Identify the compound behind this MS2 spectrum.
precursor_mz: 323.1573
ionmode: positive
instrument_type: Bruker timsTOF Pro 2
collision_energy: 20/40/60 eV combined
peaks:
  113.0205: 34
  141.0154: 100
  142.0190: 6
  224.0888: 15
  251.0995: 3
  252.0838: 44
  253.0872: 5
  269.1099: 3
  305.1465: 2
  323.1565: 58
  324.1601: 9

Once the [M+H]+ adduct is accounted for, M = 323.1573 - 1.0073 = 322.1500 Da.
Elemental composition C17H20F2N2O2 (+2.3 ppm, RDBE 8), picked from 37 formulas within 10 ppm.
The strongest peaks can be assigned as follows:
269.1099 C13H15F2N2O2+, loss of C4H6
252.0838 C13H12F2NO2+, loss of C4H9N
224.0888 C12H12F2NO+, loss of C5H9NO
141.0154 C7H3F2O+, loss of C10H18N2O
113.0205 C6H3F2+, loss of C11H18N2O2
Explained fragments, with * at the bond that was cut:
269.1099 *NC(=O)C1CCCN(C(=O)c2cc(F)cc(F)c2)C1
252.0838 *C(=O)C1CCCN(C(=O)c2cc(F)cc(F)c2)C1
224.0888 *C1CCCN(C(=O)c2cc(F)cc(F)c2)C1
141.0154 *C(=O)c1cc(F)cc(F)c1
Final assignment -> N-(cyclopropylmethyl)-1-(3,5-difluorobenzoyl)piperidine-3-carboxamide, C17H20F2N2O2, O=C(NCC1CC1)C1CCCN(C(=O)c2cc(F)cc(F)c2)C1
